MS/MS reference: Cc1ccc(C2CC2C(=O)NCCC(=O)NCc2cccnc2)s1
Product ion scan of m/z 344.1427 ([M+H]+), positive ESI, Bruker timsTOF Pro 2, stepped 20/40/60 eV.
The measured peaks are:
344.143 (28, C18H22N3O2S+), 246.125 (9, C13H16N3O2+), 236.075 (34, C12H14NO2S+), 194.064 (8, C10H12NOS+), 180.114 (27, C9H14N3O+), 165.038 (100, C9H9OS+), 163.087 (6, C9H11N2O+), 150.014 (42), 147.027 (22, C9H7S+), 138.051 (14, C8H10S+), 137.042 (65, C8H9S+), 132.057 (28), 131.049 (18), 122.019 (8, C7H6S+), 121.065 (6), 111.027 (6, C6H7S+), 109.076 (25, C6H9N2+), 103.055 (18), 97.011 (9, C5H5S+), 92.050 (11, C6H6N+)
